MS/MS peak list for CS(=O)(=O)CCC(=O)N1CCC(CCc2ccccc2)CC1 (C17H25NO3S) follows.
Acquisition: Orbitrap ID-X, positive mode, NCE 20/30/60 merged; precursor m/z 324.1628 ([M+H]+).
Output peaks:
above 30% of base peak: 55.0177 [C3H3O+] / 190.1591 [C13H20N+] / 244.1699 [C16H22NO+] / 324.1632 [C17H26NO3S+]
5-30%: 56.0494 [C3H6N+] / 73.0283 / 91.0540 [C7H7+] / 117.0697 [C9H9+] / 131.0854 [C10H11+]
below 5%: 58.0650 [C3H8N+] / 62.9898 [CH3OS+] / 84.0805 [C5H10N+] / 105.0697 [C8H9+] / 135.0111 [C4H7O3S+] / 140.0164 / 145.1010 [C11H13+] / 188.1433 [C13H18N+]
